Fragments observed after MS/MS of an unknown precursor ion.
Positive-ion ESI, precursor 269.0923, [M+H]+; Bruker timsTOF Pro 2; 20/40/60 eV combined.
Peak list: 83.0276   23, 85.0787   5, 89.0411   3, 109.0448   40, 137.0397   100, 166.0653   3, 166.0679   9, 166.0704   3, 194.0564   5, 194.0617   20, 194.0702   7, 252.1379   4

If [M+H]+ is correct, the neutral compound is 269.0923 - 1.0073 = 268.0850 Da.
Accurate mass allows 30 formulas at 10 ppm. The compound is C12H13FN2O4 (-3.4 ppm, 7 rings plus double bonds).
The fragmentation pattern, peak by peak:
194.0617 C10H9FNO2+, loss of glycine (C2H5NO2)
166.0679 C9H9FNO+, loss of C3H5NO3
137.0397 C8H6FO+, loss of C4H8N2O3
109.0448 C7H6F+, loss of C5H8N2O4; fluorobenzyl
These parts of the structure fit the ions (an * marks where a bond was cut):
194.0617 *C(=O)CNC(=O)c1cc(C)ccc1F
166.0679 *CNC(=O)c1cc(C)ccc1F
137.0397 *C(=O)c1cc(C)ccc1F
109.0448 *c1cc(C)ccc1F
So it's C(=O)(O)CNC(=O)CNC(=O)c1cc(C)ccc1F, which fits C12H13FN2O4.
